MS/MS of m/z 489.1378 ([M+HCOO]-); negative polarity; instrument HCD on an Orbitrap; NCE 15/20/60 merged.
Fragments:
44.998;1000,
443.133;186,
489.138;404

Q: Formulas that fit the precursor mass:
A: C12H26ClFN10OS2 (-2.0 ppm), C24H25FO5S (-2.4 ppm), C18H15F3N10O (+3.1 ppm), C15H28N2O11S (-4.0 ppm); 131 CHNOPSFCl formulas within 5 ppm
Q: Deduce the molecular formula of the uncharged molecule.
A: C24H25FO5S
Q: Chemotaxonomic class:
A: Organic oxygen compounds > Organooxygen compounds > Carbohydrates and carbohydrate conjugates
Q: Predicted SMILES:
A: Cc1ccc(C2OC(CO)C(O)C(O)C2O)cc1Cc1ccc(-c2ccc(F)cc2)s1
Q: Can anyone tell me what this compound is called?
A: Canagliflozin
